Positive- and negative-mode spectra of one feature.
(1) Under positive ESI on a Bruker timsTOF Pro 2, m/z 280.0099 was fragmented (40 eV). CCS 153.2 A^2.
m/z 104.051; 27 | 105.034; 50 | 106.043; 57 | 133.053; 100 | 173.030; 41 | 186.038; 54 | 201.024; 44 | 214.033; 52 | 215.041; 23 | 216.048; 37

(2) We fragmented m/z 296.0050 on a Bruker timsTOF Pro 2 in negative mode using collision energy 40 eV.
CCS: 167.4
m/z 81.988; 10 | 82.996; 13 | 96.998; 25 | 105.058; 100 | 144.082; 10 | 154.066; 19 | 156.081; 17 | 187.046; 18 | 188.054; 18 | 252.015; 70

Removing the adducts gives 297.0132 from 280.0099 as [M+H-H2O]+, 297.0123 from 296.0050 as [M-H]-.
Q: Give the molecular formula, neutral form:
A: C12H11NO4S2
Q: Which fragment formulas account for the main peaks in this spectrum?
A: from the [M-H]- precursor, 252.015 C11H10NO2S2-, 82.996 C4H3S-, 81.988 C4H2S-
Q: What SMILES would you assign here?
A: Cc1cccc(NS(=O)(=O)c2ccsc2)c1C(=O)O
